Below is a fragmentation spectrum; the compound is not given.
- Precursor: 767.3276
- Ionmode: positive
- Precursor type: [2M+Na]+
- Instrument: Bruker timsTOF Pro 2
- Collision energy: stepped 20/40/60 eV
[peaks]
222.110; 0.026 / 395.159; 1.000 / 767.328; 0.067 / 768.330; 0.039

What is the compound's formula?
C20H24N2O5
Connectivity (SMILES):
O=C(OCC(=O)N1CCOC2CCCCC21)c1cc2ccc(OC)cc2[nH]1
